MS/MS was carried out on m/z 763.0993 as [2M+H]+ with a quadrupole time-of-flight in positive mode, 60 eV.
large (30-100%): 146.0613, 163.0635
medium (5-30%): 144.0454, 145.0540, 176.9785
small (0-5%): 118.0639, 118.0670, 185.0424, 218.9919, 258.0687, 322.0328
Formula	C15H15N3O5S2
Fragments	176.9785 C4H5N2O2S2+, 146.0613 C9H8NO+, 144.0454 C9H6NO+
Smiles	CC(=O)Nc1nc(C)c(S(=O)(=O)N2CCc3cccc(C(=O)O)c32)s1
